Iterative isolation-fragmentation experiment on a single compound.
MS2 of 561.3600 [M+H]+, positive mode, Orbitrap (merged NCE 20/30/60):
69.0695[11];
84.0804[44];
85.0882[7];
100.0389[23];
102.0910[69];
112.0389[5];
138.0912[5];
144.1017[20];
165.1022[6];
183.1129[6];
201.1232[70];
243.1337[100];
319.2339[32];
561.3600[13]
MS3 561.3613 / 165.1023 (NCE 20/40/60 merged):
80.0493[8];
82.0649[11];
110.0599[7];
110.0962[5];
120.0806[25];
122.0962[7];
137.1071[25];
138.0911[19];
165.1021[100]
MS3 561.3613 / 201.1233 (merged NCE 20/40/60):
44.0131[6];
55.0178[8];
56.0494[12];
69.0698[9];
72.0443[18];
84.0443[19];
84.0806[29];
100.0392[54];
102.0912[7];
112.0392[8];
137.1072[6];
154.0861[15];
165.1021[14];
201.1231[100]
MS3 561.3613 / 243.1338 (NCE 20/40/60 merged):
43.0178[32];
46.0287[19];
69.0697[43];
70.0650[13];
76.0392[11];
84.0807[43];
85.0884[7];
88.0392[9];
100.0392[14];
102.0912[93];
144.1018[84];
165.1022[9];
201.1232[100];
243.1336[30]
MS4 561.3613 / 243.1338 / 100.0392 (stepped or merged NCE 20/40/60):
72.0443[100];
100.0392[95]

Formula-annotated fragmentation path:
C25H49N6O8+, minus C16H36N4O7 gives C9H13N2O+
C25H49N6O8+, minus C16H32N4O5 gives C9H17N2O3+
C25H49N6O8+, minus C14H30N4O4 gives C11H19N2O4+, minus C7H13NO2 gives C4H6NO2+
Question: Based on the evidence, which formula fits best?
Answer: C25H48N6O8
Question: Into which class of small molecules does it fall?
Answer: Carboxylic acid derivatives
Question: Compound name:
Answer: deferoxamine
Question: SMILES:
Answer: CC(=O)N(O)CCCCCNC(=O)CCC(=O)N(O)CCCCCNC(=O)CCC(=O)N(O)CCCCCN
Question: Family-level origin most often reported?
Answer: Streptomycetaceae
